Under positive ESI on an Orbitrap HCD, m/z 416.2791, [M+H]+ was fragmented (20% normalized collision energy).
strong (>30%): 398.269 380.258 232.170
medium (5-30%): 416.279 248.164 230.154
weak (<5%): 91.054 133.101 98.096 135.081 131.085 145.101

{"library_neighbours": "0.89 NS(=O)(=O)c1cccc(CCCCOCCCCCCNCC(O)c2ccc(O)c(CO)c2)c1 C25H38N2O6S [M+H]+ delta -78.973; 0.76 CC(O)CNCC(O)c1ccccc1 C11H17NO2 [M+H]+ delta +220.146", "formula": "C25H37NO4", "diagnostic_ions": "91.054 = benzyl/tropylium", "class": "Benzyl alcohols", "smiles": "OCc1cc(C(O)CNCCCCCCOCCCCc2ccccc2)ccc1O", "name": "salmeterol"}
